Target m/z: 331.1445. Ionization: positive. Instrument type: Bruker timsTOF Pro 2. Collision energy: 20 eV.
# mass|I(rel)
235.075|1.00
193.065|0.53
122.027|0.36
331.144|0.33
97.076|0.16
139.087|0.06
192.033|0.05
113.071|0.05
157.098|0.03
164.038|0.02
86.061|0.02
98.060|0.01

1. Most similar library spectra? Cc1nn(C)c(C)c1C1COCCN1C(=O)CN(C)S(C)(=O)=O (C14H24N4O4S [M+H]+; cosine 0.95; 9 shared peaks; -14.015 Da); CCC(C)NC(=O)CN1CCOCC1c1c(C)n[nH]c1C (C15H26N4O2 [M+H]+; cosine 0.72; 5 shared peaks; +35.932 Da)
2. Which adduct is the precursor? [M+H]+
3. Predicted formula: C13H22N4O4S
4. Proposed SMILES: Cc1n[nH]c(C)c1C1COCCN1C(=O)CN(C)S(C)(=O)=O
5. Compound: N-{2-[3-(3,5-dimethyl-1H-pyrazol-4-yl)morpholin-4-yl]-2-oxoethyl}-N-methylmethanesulfonamide
